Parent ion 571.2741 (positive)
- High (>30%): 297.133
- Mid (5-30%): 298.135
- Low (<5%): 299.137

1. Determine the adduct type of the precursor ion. [2M+Na]+
2. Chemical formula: C14H18N4O2
3. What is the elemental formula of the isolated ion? C28H36N8NaO4+
4. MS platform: Bruker timsTOF Pro 2
5. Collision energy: stepped 20/40/60 eV
6. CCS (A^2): 231.2
